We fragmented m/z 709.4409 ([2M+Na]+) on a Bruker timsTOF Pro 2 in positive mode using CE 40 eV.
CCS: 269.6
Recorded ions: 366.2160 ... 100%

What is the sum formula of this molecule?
C20H29N3O2
Assigned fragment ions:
366.2160 C20H29N3NaO2+
